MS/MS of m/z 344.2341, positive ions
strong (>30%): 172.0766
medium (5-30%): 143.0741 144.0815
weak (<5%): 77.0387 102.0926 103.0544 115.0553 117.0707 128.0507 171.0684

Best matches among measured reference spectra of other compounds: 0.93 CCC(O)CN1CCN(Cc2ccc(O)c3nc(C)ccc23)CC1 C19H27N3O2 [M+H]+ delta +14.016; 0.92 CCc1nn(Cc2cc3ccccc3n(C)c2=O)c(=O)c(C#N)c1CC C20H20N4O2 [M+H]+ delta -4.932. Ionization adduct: [M+H]+. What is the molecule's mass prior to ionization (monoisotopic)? 343.2260. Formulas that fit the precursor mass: C20H29N3O2 (+2.5 ppm), C19H34ClNO2 (-2.9 ppm), C10H27F2N9O2 (+3.6 ppm), C15H27F2N7 (-8.1 ppm), C18H28F3N3 (+9.6 ppm); 20 CHNOPSFCl formulas within 10 ppm. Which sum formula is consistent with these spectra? C20H29N3O2. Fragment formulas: 172.0766 C11H10NO+, 144.0815 C10H10N+, 143.0741 C10H9N+, 128.0507 C9H6N+, 77.0387 C6H5+. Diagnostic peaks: 77.0387 = phenyl. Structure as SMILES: CCC1CN(Cc2ccc(O)c3nc(C)ccc23)CCN1CCOC. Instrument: Bruker timsTOF Pro 2. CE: 60 eV. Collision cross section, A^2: 188.8.
